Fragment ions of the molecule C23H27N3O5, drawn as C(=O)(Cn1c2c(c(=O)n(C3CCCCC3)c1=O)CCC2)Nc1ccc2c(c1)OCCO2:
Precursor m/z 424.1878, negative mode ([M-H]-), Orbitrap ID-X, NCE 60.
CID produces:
- SHORT [≤ 5 %]: 41.998 [CNO-] 120.045 [C7H6NO-] 164.058 [C8H8N2O2-] 273.124 [C15H17N2O3-]
- MEDIUM [5–30 %]: 122.024 [C6H4NO2-] 122.061 [C7H8NO-] 148.040 [C8H6NO2-] 149.011 [C7H3NO3-] 151.051 [C7H7N2O2-] 166.050 [C8H8NO3-] 247.144 [C14H19N2O2-]
- TALL [> 30 %]: 233.129 [C13H17N2O2-]
